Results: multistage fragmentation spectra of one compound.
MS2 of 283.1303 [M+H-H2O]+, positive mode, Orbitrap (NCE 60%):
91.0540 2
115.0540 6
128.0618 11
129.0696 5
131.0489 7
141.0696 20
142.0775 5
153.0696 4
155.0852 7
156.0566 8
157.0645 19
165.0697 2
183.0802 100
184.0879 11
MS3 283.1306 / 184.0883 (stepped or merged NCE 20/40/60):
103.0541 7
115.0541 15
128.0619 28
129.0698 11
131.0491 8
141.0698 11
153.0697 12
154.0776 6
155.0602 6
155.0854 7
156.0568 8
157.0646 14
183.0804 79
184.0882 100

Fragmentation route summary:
C14H15N6O+, minus CH3N6 gives C13H12O+
{"formula": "C14H16N6O2", "smiles": "CC(O)c1ccc(-c2ccc(CNn3nnnc3N)o2)cc1"}
